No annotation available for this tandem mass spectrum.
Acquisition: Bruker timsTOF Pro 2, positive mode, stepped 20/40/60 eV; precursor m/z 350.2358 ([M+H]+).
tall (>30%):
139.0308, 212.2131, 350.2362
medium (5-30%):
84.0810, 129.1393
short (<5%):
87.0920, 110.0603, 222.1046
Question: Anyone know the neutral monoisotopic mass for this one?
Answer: 349.2278
Question: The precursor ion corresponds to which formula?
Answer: C18H29FN5O+
Question: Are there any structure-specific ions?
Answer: 84.0810 = tetrahydropyridinium (piperidine type)
Question: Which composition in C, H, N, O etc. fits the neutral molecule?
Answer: C18H28FN5O
Question: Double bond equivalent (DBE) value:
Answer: 7
Question: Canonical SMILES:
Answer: CC(C)N1CCN(C2CCN(C(=O)Nc3ccncc3F)CC2)CC1
